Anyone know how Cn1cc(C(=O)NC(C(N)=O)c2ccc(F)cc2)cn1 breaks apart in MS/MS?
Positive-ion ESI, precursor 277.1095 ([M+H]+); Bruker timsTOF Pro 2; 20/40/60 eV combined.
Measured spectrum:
m/z | интенсивность | отнесение
82.029 | 25 | 
95.030 | 3 | C6H4F+
97.045 | 14 | C6H6F+
109.040 | 100 | C5H5N2O+
124.056 | 51 | C7H7FN+
150.034 | 3 | 
152.052 | 7 | C8H7FNO+
204.093 | 2 | C11H11FN3+
232.088 | 93 | C12H11FN3O+
277.110 | 30 | C13H14FN4O2+
